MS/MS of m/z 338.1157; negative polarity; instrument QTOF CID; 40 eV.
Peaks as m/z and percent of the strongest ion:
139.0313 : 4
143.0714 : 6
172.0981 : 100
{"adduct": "[M-H]-", "precursor_ion": "C17H21ClNO4-", "fragments": "172.0981 C8H14NO3-; 143.0714 C7H11O3-; 139.0313 C8H8Cl-", "formula": "C17H22ClNO4", "smiles": "Cc1cccc(CC(=O)NCC(C(=O)O)C2CCOCC2)c1Cl", "name": "3-[2-(2-chloro-3-methylphenyl)acetamido]-2-(oxan-4-yl)propanoic acid"}
